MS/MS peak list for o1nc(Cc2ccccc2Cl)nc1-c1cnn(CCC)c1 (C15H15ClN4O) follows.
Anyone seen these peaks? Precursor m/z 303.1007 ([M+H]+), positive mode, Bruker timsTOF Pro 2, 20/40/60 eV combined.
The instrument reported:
mz,intensity
89.039,15
95.024,96
99.000,7
125.015,89
137.071,100
303.101,37
CCS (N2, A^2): 170.1
